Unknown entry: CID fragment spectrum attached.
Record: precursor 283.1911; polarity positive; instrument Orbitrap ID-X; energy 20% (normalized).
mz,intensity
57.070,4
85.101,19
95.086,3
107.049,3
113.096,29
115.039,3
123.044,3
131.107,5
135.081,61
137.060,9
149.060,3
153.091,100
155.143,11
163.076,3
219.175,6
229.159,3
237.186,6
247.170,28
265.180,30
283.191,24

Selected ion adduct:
[M+H]+
Neutral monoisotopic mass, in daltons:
282.1831
PRECURSOR_FORMULA:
C16H27O4+
Label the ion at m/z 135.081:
C9H11O+
So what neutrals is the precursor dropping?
H2O (water) to 265.180
Any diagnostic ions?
57.070 = butyl cation
Which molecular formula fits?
C16H26O4
NP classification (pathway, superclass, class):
Polyketides / Meroterpenoids
What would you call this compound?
Koninginin E
Inferred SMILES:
CCCCCCC(O)C1CCC2=C(O1)C(O)CCC2=O
